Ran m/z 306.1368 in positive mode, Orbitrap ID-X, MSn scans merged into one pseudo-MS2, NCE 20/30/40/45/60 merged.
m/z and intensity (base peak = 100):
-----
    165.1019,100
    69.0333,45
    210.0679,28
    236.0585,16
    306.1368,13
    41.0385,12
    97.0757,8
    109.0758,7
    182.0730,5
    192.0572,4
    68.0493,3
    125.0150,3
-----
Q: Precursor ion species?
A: [M+H]+
Q: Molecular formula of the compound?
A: C16H20ClN3O
Q: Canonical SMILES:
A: c1(C)cc(C)n(CC(C)C(=O)Nc2cc(Cl)ccc2C)n1
